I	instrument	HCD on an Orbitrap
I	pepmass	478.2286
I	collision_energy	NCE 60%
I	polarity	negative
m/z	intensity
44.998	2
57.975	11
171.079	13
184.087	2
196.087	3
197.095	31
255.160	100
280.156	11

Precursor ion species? [M+HCOO]-. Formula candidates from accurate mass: C25H31N5S (+0.9 ppm), C18H35ClF3N3O3 (-3.5 ppm), C19H39ClF2NO3P (-4.7 ppm), C14H33F2N7O4S (+4.9 ppm); 47 CHNOPSFCl formulas within 5 ppm. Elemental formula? C25H31N5S. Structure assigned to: 3-[4-METHYL-2-(4-METHYLPIPERAZIN-1-YL)QUINOLIN-6-YL]-1-[2-(3-METHYLPHENYL)ETHYL]THIOUREA. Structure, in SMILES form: Cc1cccc(CCNC(=S)Nc2ccc3nc(N4CCN(C)CC4)cc(C)c3c2)c1.
